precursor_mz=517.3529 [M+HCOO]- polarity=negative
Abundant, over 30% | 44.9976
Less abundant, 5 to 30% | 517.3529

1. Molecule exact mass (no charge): 472.3553
2. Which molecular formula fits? C30H48O4
3. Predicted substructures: ketone; alcohol; epoxide; steroid-type tetracycle
4. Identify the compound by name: Alisol B
5. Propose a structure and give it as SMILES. CC(CC(O)C1OC1(C)C)C1=C2CC(O)C3C4(C)CCC(=O)C(C)(C)C4CCC3(C)C2(C)CC1
6. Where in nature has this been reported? Alisma plantago-aquatica, Alisma lanceolatum
7. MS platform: Orbitrap ID-X
8. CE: NCE 20
